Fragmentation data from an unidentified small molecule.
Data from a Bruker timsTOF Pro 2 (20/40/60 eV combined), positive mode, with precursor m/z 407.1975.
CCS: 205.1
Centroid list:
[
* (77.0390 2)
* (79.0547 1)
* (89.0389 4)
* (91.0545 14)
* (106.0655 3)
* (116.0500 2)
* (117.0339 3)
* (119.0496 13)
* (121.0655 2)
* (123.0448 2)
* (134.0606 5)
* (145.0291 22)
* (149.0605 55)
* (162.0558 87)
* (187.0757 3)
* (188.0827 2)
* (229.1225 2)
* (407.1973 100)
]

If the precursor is [M+H]+, then M = 407.1975 - 1.0073 = 406.1902 Da.
Within 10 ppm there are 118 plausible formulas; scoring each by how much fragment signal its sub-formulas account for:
C21H27FN2O5 -0.4 ppm, 99%
C17H26N8O2S +0.7 ppm, 100%
C24H26N2O4 +2.4 ppm, 99%
Result: C24H26N2O4 (+2.4 ppm, RDBE 13). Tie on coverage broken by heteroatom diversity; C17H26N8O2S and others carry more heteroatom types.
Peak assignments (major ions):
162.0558 C9H8NO2+, loss of C15H19NO2
149.0605 C9H9O2+, loss of C15H18N2O2
145.0291 C9H5O2+, loss of C15H22N2O2
119.0496 C8H7O+, loss of C16H20N2O3
91.0545 C7H7+, loss of C17H20N2O4; benzyl/tropylium
So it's N1(C(=O)c2ccc(CC(N)=O)cc2)Cc2cc3c(cc2C2(CCCC2)C1)OCCO3, which fits C24H26N2O4.
